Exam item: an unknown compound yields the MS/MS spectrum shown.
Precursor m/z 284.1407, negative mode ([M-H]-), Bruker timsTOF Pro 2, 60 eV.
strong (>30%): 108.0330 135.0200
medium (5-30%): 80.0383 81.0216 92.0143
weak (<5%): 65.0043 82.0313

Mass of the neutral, [M-H]- basis: 284.1407 + 1.0073 = 285.1480 Da
Formula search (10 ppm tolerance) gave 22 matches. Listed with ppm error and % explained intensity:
C16H19N3O2 +0.9 ppm, 100%
C13H20FN3O3 -3.1 ppm, 100%
C11H20ClN7 +3.9 ppm, 99%
C14H24NO3P -4.9 ppm, 100%
C9H16FN9O +6.3 ppm, 100%
No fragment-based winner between C16H19N3O2 and C13H20FN3O3; C16H19N3O2 is assigned (+0.9 ppm, RDBE 9).
Interpreting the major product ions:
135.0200 C6H3N2O2-, loss of C10H15N
108.0330 C5H4N2O-, loss of C11H14NO
92.0143 C5H2NO-, loss of C11H16N2O
80.0383 C4H4N2-, loss of C12H14NO2
Verdict: CCCOc1cncc(NC(=O)C(N)c2ccccc2)c1 (formula C16H19N3O2).
